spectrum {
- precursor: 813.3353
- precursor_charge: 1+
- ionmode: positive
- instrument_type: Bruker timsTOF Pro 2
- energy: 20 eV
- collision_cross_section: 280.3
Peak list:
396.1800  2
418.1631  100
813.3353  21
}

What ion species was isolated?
[2M+Na]+
What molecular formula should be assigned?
C23H25NO5
